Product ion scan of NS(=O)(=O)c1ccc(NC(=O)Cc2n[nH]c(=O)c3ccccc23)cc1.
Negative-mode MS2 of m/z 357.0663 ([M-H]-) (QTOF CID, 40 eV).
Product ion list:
strong (>30%): 197.003 159.056
medium (5-30%): 133.042 105.046
weak (<5%): 132.046 102.034
Collision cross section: 186.2
